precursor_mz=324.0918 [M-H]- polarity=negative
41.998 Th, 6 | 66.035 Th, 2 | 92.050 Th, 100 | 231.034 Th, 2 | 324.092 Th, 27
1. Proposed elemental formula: C16H15N5OS
2. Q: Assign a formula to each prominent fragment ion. 92.050 C6H6N-, 41.998 CNO-
3. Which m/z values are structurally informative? 41.998 = cyanate
4. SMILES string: O=C(Cc1cccnc1)NC1CN(c2ncnc3ccsc23)C1
5. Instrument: Orbitrap ID-X, MSn scans merged into one pseudo-MS2
6. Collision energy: NCE 20/30/40/60 merged
